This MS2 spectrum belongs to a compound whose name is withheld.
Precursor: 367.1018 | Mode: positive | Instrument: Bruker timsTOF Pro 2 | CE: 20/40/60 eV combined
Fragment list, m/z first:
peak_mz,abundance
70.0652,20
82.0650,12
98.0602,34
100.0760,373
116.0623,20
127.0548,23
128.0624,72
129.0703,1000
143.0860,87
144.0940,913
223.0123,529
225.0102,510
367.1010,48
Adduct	[M+H]+
Formula	C17H23BrN2O2
Smiles	NC1(C(=O)NC2CCCCc3cc(Br)ccc32)CCOCC1
